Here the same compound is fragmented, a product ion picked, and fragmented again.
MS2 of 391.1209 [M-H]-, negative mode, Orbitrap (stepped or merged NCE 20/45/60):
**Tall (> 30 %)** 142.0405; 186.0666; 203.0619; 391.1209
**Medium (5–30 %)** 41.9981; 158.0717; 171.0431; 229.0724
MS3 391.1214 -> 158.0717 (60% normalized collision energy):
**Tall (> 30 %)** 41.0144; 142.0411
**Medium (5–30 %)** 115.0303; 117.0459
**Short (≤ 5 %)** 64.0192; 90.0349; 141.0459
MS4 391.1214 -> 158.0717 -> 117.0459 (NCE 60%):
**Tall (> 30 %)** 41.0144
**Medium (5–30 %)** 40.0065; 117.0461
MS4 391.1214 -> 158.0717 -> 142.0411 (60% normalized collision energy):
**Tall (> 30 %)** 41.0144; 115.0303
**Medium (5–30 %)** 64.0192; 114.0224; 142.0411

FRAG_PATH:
C21H16FN4O3- -(C12H8FNO3)-> C9H8N3- -(C2H3N)-> C7H5N2-
C21H16FN4O3- -(C12H8FNO3)-> C9H8N3- -(CH4)-> C8H4N3-
Formula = C21H17FN4O3
Smiles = c1cc(-c2noc(C3CC3c3ccc(F)cc3)n2)cc(C2(C)NC(=O)NC2=O)c1
